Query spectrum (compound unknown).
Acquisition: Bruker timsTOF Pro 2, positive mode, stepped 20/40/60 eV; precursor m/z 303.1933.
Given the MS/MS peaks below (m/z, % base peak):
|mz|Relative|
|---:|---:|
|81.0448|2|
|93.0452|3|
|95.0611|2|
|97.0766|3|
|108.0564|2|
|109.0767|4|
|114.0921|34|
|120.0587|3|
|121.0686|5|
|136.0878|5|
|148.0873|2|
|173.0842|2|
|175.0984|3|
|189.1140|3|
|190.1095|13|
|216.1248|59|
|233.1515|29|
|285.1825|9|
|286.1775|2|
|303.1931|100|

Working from [M+H]+: M = 303.1933 - 1.0073 = 302.1860 Da.
Even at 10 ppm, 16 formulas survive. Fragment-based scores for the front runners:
C15H22N6O +1.7 ppm, 96%
C13H27N4O2P -3.8 ppm, 92%
C14H26N2O5 +6.1 ppm, 91%
Highest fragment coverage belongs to C15H22N6O, which deviates by +1.7 ppm and has RDBE 8.
Going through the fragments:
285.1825 C15H21N6+, loss of water (H2O)
233.1515 C11H17N6+, loss of C4H6O
216.1248 C11H14N5+, loss of C4H9NO
190.1095 C9H12N5+, loss of C6H11NO
114.0921 C6H12NO+, loss of C9H11N5
109.0767 C6H9N2+, loss of C9H14N4O
97.0766 C5H9N2+, loss of C10H14N4O
Each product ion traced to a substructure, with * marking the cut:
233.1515 *NCCNc1cncc(-n2nc(C)cc2C)n1
216.1248 *CCNc1cncc(-n2nc(C)cc2C)n1
190.1095 *Nc1cncc(-n2nc(C)cc2C)n1
114.0921 *CCNC(=O)C(C)C
Taken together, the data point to N-(2-{[6-(3,5-dimethyl-1H-pyrazol-1-yl)pyrazin-2-yl]amino}ethyl)-2-methylpropanamide (C15H22N6O; Cc1cc(C)n(-c2cncc(NCCNC(=O)C(C)C)n2)n1).
